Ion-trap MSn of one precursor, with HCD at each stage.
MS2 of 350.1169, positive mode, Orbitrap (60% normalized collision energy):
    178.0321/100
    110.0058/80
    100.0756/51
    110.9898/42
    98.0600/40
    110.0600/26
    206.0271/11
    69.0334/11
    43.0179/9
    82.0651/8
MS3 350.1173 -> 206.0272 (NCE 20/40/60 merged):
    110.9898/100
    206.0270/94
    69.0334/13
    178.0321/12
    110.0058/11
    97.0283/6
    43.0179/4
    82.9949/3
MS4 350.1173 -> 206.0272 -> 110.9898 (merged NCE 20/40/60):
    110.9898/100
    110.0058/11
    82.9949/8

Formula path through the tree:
C16H20N3O4S+ -(C6H12N2O2)-> C10H8NO2S+
Identify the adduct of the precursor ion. [M+H]+
Composition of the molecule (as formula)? C16H19N3O4S
Q: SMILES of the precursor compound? Cc1oc(-c2cccs2)nc1CC(=O)N1CCC(O)(C(N)=O)CC1
